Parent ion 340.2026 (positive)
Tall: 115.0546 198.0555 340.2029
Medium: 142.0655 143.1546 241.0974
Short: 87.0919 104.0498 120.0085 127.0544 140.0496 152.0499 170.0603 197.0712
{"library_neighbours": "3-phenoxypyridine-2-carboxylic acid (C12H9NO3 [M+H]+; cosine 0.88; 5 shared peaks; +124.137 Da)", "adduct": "[M+H]+", "formula": "C20H25N3O2", "name": "3-[4-(2-methylpropyl)piperazine-1-carbonyl]-6-phenyl-1,2-dihydropyridin-2-one", "smiles": "N1(C(=O)c2ccc(-c3ccccc3)[nH]c2=O)CCN(CC(C)C)CC1", "instrument": "Bruker timsTOF Pro 2", "collision_energy": "20/40/60 eV combined", "ccs": "185.0"}
